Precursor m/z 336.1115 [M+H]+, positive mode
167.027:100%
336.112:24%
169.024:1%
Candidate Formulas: C16H18ClN3O3 (+1.7 ppm), C11H24ClF2N3S2 (-7.8 ppm), C20H18NO2P (-9.8 ppm); 73 CHNOPSFCl formulas within 10 ppm
Formula: C16H18ClN3O3
Smiles: O=C(NC1COCC1Oc1cn[nH]c1)c1cc(C)c(C)cc1Cl
Name: 2-chloro-4,5-dimethyl-N-[(3S,4S)-4-(1H-pyrazol-4-yloxy)oxolan-3-yl]benzamide
Instrument: Bruker timsTOF Pro 2
Collision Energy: 20 eV
Ccs: 174.2
